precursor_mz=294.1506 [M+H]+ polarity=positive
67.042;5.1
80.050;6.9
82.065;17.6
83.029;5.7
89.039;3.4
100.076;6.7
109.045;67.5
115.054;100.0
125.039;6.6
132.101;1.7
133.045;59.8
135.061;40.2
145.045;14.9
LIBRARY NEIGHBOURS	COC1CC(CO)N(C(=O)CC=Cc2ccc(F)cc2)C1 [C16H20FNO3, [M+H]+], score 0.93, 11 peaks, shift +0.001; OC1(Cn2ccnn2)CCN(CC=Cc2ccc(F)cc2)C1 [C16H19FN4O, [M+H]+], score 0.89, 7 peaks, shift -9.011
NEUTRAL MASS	293.1427
FORMULA	C16H20FNO3
SMILES	O(C)C1CC(CO)N(C(=O)CC=Cc2ccccc2F)C1
INSTRUMENT	Bruker timsTOF Pro 2
COLLISION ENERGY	60 eV
CCS	169.7
